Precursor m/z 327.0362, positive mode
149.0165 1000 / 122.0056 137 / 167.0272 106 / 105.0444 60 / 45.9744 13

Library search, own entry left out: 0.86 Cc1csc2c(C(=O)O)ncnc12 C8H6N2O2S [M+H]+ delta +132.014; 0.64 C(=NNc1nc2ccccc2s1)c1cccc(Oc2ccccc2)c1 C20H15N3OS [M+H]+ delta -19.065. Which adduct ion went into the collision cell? [M+H]+. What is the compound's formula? C15H10N4OS2. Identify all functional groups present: thioether; benzene ring; pyrimidine. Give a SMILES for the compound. O=c1nc(SCc2cccc3nsnc23)[nH]c2ccccc12. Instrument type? Orbitrap ID-X. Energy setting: 60% (normalized).
